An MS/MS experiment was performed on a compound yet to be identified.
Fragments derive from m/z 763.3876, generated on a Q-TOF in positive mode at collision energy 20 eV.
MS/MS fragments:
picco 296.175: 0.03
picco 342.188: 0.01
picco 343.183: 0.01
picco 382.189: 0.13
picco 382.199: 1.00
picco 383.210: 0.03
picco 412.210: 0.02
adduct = [2M+H]+
precursor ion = C38H47N14O4+
fragments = 382.199 C19H24N7O2+
formula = C19H23N7O2
rdbe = 12
groups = tertiary amine, benzene ring, morpholine
smiles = CN1Cc2nncn2CC1c1nc(-c2ccc(CN3CCOCC3)cc2)no1
